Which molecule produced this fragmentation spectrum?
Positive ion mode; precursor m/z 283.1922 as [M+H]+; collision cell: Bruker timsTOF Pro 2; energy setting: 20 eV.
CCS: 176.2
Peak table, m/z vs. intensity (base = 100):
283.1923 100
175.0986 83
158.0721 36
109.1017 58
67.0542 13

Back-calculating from [M+H]+, 283.1922 - 1.0073 yields a neutral mass of 282.1849 Da.
The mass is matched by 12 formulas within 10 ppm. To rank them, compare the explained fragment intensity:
C17H22N4 +1.7 ppm, 100%
C7H20F2N10 +3.1 ppm, 50%
C14H23FN4O -2.4 ppm, 37%
C16H27ClN2 -4.8 ppm, 37%
C16H26O4 +6.4 ppm, 37%
Only C17H22N4 explains m/z 109.1017, assigning it to C8H13+; C7H20F2N10 does not.
Most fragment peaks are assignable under C17H22N4, so it is kept (+1.7 ppm, RDBE 9).
Peak-by-peak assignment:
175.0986 C9H11N4+, loss of C8H12
158.0721 C9H8N3+, loss of C8H15N
109.1017 C8H13+, loss of C9H10N4
67.0542 C5H7+, loss of C12H16N4
Here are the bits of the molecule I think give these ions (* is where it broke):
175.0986 *NCc1ncn(-c2ccccc2)n1
158.0721 *Cc1ncn(-c2ccccc2)n1
109.1017 *C1CCC2(CC1)CC2
Result: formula C17H22N4, SMILES c1ccc(-n2cnc(CNC3CCC4(CC3)CC4)n2)cc1
